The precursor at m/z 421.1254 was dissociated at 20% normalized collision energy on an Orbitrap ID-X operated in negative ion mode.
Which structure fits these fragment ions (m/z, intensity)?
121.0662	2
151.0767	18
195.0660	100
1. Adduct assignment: [M-H]-
2. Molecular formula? C19H22N2O9
3. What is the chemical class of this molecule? Pyrimidine nucleosides
4. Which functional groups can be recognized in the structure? ester, alcohol, methoxy, benzene ring, pyrimidine
5. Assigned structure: COc1cc(C)c(C(=O)OC2C(O)C(CO)OC2n2ccc(=O)[nH]c2=O)c(OC)c1
6. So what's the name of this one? kipukasin E
